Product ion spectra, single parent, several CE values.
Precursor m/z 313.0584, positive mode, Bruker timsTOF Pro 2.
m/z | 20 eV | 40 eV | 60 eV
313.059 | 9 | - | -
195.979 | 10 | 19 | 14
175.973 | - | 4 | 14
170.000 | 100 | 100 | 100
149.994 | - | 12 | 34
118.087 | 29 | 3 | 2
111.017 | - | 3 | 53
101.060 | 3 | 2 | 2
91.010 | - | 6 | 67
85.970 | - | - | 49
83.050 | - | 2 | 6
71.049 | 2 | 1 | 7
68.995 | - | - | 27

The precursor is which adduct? [M+H]+. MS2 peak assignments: 195.979 C4HF3N3OS+; 175.973 C4F2N3OS+; 118.087 C5H12NO2+; 68.995 CF3+. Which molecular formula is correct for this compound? C9H11F3N4O3S. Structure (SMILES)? O=C(Nc1nnc(C(F)(F)F)s1)NC1(CO)CCOC1.
